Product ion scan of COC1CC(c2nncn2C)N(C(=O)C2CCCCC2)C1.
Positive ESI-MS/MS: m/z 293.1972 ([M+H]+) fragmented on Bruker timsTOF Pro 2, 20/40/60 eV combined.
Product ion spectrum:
Less abundant [5-30%]: 68.051 83.087. Abundant [30-100%]: 84.057 100.077 183.125 293.198.
Collision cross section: 172.9
